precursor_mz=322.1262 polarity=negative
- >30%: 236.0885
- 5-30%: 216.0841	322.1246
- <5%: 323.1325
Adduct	[M-H]-
Candidate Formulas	C17H19F2NO3 (+0.5 ppm), C20H21NOS (-2.8 ppm), C12H22FN3O4S (+6.1 ppm), C17H22FNO2S (-6.3 ppm), C14H23F2NO3S (-9.9 ppm); 38 CHNOPSFCl formulas within 10 ppm
Formula	C17H19F2NO3
Smiles	CC(CN(C(=O)C1CC1c1cccc(F)c1F)C1CC1)C(=O)O
Instrument	Bruker timsTOF Pro 2
Collision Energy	20 eV
Ccs	247.9
